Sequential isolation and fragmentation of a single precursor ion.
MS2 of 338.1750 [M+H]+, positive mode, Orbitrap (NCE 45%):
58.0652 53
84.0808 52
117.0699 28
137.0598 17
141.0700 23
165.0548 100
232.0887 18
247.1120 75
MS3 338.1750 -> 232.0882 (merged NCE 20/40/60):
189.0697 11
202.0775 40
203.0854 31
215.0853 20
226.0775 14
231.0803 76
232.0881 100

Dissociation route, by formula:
C21H24NO3+ -(C4H12NO2)-> C17H12O+
1. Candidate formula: C21H23NO3
2. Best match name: Olopatadine
3. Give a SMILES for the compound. CN(C)CCC=C1c2ccccc2COc2ccc(CC(=O)O)cc21
